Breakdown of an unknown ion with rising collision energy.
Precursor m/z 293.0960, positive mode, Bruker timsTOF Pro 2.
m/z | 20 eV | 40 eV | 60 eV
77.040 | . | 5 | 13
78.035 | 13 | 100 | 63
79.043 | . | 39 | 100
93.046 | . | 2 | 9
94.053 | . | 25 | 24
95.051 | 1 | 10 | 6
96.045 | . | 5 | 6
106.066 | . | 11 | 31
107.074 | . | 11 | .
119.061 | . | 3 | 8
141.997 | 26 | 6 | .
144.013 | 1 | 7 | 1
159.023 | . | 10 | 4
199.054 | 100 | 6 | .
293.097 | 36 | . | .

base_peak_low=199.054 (C8H11N2O2S+); base_peak_high=79.043 (C5H5N+)
1. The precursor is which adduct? [M+H]+
2. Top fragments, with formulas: 199.054 C8H11N2O2S+, 141.997 C5H4NO2S+, 107.074 C7H9N+, 106.066 C7H8N+, 95.051 C6H7O+, 79.043 C5H5N+, 78.035 C5H4N+, 77.040 C6H5+
3. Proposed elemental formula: C14H16N2O3S
4. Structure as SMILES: CC(CNS(=O)(=O)c1cccnc1)Oc1ccccc1
